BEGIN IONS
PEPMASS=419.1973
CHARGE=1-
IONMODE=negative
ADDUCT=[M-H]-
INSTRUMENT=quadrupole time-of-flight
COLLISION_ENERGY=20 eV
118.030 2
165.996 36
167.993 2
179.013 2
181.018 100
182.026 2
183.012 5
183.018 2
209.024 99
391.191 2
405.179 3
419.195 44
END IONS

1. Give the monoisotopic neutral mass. 420.2041
2. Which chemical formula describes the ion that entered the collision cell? C20H28ClN6O2-
3. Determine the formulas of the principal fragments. 209.024 C8H6ClN4O-
4. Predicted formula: C20H29ClN6O2
5. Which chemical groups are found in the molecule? amide, methoxy, tertiary amine, benzene ring, piperidine, aryl chloride
6. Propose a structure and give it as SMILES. COc1cc(-n2cnnn2)c(Cl)cc1C(=O)NCC(C(C)C)N1CCC(C)CC1
